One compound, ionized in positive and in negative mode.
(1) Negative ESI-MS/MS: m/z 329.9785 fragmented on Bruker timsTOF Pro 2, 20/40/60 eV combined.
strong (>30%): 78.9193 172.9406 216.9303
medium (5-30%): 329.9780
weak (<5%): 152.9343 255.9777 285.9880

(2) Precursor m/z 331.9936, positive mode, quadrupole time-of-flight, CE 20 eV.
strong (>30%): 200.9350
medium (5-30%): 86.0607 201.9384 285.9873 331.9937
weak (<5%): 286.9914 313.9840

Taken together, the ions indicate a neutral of 330.9858 from 329.9785 as [M-H]-; 330.9863 from 331.9936 as [M+H]+.
Which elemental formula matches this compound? C12H11BrFNO4
Major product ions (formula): from the [M-H]- precursor, 172.9406 C6H3BrF-, 78.9193 Br-
Give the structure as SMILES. O=C(O)C1COCCN1C(=O)c1ccc(Br)c(F)c1
What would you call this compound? 4-(4-bromo-3-fluorobenzoyl)morpholine-3-carboxylic acid
